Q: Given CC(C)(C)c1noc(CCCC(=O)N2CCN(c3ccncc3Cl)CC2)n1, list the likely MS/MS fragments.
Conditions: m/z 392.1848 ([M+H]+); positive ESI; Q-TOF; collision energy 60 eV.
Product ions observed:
m/z 155.038 100 <C7H8ClN2+>, 198.080 41 <C9H13ClN3+>, 124.076 38 <C7H10NO+>, 127.019 26, 266.106 21 <C13H17ClN3O+>, 196.065 14 <C9H11ClN3+>, 128.027 12, 182.049 12 <C8H9ClN3+>, 141.022 11 <C6H6ClN2+>, 224.059 11 <C10H11ClN3O+>, 129.022 10 <C5H6ClN2+>, 112.076 8 <C6H10NO+>, 82.066 8 <C5H8N+>, 139.006 7 <C6H4ClN2+>, 119.060 7 <C7H7N2+>, 70.030 7 <C3H4NO+>.
Ion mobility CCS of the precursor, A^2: 188.5
